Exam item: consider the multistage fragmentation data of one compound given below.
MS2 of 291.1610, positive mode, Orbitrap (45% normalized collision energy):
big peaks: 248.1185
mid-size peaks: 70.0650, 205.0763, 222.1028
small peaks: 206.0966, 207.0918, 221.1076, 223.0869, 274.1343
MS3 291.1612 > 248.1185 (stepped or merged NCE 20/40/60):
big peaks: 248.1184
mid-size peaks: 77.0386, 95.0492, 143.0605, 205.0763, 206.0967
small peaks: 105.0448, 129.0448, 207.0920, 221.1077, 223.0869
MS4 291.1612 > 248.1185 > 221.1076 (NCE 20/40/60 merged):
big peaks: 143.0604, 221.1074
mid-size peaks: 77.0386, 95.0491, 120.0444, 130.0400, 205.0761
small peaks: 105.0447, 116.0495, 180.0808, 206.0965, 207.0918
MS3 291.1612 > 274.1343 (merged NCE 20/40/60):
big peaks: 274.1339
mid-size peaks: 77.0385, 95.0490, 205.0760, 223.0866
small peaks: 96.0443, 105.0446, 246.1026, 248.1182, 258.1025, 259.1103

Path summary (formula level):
C18H19N4+ -(C2H5N)-> C16H14N3+ -(CHN)-> C15H13N2+
C18H19N4+ -(H3N)-> C18H16N3+
Q: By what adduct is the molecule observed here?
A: [M+H]+
Q: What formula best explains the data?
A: C18H18N4
Q: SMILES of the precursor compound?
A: c1ccc(-c2nc(N3CCNCC3)nc3ccccc23)cc1
